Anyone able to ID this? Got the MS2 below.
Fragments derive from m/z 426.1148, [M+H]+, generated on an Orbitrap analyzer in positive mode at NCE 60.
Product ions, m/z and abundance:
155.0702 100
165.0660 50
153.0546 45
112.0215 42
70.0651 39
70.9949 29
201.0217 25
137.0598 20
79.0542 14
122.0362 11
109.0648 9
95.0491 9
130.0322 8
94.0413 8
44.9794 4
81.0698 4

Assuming [M+H]+, subtracting the adduct gives 426.1148 - 1.0073 = 425.1075 Da for the neutral.
Note: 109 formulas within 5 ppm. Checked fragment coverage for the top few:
C18H23N3O5S2 -0.9 ppm, 100%
C16H17F2N7O3S -1.5 ppm, 100%
C12H24N7O4PS2 +1.5 ppm, 100%
C15H21F2N3O7S +1.6 ppm, 100%
Tied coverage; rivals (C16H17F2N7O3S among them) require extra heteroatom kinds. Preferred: C18H23N3O5S2, -0.9 ppm, RDBE 9.
Top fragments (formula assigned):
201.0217 C8H9O4S+, loss of C10H15N3OS
137.0598 C8H9O2+, loss of C10H15N3O3S2
122.0362 C7H6O2+, loss of C11H18N3O3S2
112.0215 C5H6NS+, loss of C13H18N2O5S
109.0648 C7H9O+, loss of C11H15N3O4S2
95.0491 C6H7O+, loss of C12H17N3O4S2
94.0413 C6H6O+, loss of C12H18N3O4S2
79.0542 C6H7+, loss of C12H17N3O5S2
70.0651 C4H8N+, loss of C14H16N2O5S2; pyrrolinium (proline/pyrrolidine immonium)
Substructure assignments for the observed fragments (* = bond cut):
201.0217 *S(=O)(=O)c1ccc(OC)c(OC)c1
137.0598 *c1ccc(OC)c(OC)c1
112.0215 *Cc1csc(C)n1
70.0651 *C1CCCN1*
Output: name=1-[(3,4-DIMETHOXYPHENYL)SULFONYL]-N-[(2-METHYL-1,3-THIAZOL-4-YL)METHYL]PROLINAMIDE; formula=C18H23N3O5S2; smiles=COc1ccc(S(=O)(=O)N2CCCC2C(=O)NCc2csc(C)n2)cc1OC
